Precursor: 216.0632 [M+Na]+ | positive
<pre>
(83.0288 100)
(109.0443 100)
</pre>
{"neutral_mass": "193.0739", "formula": "C10H11NO3", "instrument": "Orbitrap ID-X", "collision_energy": "NCE 60"}
